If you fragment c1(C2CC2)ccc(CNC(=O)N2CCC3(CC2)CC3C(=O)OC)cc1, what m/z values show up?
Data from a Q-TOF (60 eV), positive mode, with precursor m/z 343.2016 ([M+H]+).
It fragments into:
77.0394 12 C6H5+
79.0549 7 C6H7+
81.0706 10 C6H9+
91.0548 100 C7H7+
93.0704 5 C7H9+
103.0546 8 C8H7+
110.0972 4 C7H12N+
115.0547 34 C9H7+
116.0625 53 C9H8+
128.0624 9 C10H8+
129.0701 17 C10H9+
131.0859 51 C10H11+
Collision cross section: 187.4
